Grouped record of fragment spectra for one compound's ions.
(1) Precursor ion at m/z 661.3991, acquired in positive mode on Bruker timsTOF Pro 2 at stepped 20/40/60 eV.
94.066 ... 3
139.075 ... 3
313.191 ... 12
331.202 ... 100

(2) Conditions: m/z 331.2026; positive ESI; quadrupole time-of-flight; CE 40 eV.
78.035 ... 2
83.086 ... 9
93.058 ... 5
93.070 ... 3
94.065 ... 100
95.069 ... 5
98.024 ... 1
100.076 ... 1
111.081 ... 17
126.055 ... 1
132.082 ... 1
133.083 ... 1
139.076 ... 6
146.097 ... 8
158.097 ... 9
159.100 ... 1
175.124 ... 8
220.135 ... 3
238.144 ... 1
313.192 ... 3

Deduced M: 330.1959 from 661.3991 as [2M+H]+; 330.1953 from 331.2026 as [M+H]+.
1. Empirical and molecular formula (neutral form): C19H26N2O3
2. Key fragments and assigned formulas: from the [M+H]+ precursor, 158.097 C11H12N+, 146.097 C10H12N+, 111.081 C7H11O+, 94.065 C6H8N+, 83.086 C6H11+
3. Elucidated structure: O=C(N1CCC(O)(Cc2ccncc2)CC1)C12CCCC1OCC2
